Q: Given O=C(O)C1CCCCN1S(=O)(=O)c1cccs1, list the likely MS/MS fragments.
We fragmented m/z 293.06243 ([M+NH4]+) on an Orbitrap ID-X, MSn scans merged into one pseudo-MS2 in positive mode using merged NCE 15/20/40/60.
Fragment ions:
peak_mz            relative abundance label
44.97932           55
55.01778           141                C3H3O+
70.99487           53
82.99488           185                C4H3S+
98.98977           353
146.95671          1000               C4H3O2S2+
230.03018          920                C9H12NO2S2+
276.03581          122                C10H14NO4S2+
